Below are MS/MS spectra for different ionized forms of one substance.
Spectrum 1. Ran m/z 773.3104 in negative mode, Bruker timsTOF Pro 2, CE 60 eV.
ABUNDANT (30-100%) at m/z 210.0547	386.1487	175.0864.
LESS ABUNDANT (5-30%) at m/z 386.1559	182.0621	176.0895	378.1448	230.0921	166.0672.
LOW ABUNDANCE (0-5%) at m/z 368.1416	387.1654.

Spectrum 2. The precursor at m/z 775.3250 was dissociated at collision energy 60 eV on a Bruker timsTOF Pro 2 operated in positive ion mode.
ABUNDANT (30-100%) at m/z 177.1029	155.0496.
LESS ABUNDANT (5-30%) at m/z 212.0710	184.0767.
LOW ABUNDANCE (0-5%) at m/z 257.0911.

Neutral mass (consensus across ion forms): 387.1588 from 773.3104 as [2M-H]-, 387.1589 from 775.3250 as [2M+H]+
formula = C23H21N3O3
fragments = from the [2M+H]+ precursor, 212.0710 C13H10NO2+, 184.0767 C12H10NO+, 177.1029 C10H13N2O+, 155.0496 C11H7O+
smiles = O=C(CNC(=O)c1ccc2ccccc2c1)Nc1cccc(N2CCCC2=O)c1
